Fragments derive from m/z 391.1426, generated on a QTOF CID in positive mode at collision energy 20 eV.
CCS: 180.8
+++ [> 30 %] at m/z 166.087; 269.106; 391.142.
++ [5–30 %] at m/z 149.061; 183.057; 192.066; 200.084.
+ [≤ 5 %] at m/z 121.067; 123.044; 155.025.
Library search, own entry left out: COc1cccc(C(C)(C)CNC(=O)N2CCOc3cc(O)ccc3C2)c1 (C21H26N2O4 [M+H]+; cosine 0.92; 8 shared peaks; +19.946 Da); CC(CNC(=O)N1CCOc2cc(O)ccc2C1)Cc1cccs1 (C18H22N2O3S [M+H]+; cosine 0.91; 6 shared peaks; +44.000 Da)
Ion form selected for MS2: [M+H]+
Formula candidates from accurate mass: C20H23ClN2O4 (+1.8 ppm), C17H27Cl2F3O2 (+3.3 ppm), C11H16F2N10O4 (+7.5 ppm), C16H25ClFN4O2P (-8.8 ppm); 142 CHNOPSFCl formulas within 10 ppm
Molecular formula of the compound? C20H23ClN2O4
Annotate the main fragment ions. 269.106 C13H18ClN2O2+, 192.066 C10H10NO3+, 166.087 C9H12NO2+
Notes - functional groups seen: phenol; urea; benzene ring; aryl chloride
Propose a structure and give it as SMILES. CCOc1ccc(Cl)cc1CCNC(=O)N1CCOc2cc(O)ccc2C1
